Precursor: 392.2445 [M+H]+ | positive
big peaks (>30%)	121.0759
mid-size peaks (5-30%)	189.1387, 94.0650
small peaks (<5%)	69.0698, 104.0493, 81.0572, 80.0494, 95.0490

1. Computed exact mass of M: 391.2372
2. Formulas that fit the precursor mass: C23H29N5O (0.0 ppm), C11H32F2N9O2P (-3.2 ppm), C21H34N3O2P (-4.2 ppm); 17 CHNOPSFCl formulas within 5 ppm
3. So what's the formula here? C23H29N5O
4. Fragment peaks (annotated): 189.1387 C12H17N2+, 121.0759 C7H9N2+, 94.0650 C6H8N+
5. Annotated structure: CC(C)(C#N)c1ccc(NC(=O)NC2CCCc3cn(C4CCCC4)nc32)cc1
6. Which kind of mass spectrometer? Orbitrap ID-X
7. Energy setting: NCE 60%
